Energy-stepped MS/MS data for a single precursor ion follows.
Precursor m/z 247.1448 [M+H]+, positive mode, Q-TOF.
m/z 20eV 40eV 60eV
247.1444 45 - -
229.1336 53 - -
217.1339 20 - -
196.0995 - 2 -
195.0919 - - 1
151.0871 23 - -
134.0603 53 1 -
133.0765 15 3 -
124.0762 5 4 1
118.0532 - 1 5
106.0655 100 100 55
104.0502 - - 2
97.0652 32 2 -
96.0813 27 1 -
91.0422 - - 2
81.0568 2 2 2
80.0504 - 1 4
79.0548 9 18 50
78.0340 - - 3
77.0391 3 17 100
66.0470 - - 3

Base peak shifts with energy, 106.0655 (C7H8N+) first, then 77.0391 (C6H5+) at the top of the ramp.
1. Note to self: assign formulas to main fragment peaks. 229.1336 C14H17N2O+, 217.1339 C13H17N2O+, 151.0871 C8H11N2O+, 134.0603 C8H8NO+, 133.0765 C8H9N2+, 106.0655 C7H8N+, 97.0652 C6H9O+, 96.0813 C6H10N+
2. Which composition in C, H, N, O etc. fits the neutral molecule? C14H18N2O2
3. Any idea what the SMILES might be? C=CC1OCCC1NC(=O)c1cc(CC)ccn1
4. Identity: rac-N-[(2R,3S)-2-ethenyloxolan-3-yl]-4-ethylpyridine-2-carboxamide
